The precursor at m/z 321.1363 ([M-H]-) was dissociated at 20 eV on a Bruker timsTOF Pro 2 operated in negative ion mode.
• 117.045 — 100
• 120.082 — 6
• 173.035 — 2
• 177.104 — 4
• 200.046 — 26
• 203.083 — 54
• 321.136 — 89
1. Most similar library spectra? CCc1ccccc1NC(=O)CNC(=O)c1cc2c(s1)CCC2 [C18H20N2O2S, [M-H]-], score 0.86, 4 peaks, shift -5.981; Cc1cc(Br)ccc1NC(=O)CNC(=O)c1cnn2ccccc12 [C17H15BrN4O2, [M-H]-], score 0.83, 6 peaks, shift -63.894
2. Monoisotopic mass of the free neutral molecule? 322.1430
3. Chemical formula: C18H18N4O2
4. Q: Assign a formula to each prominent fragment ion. 203.083 C11H11N2O2-, 200.046 C10H6N3O2-, 177.104 C10H13N2O-, 120.082 C8H10N-, 117.045 C7H5N2-
5. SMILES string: c1ccn2ncc(C(=O)NCC(=O)Nc3cccc(CC)c3)c2c1
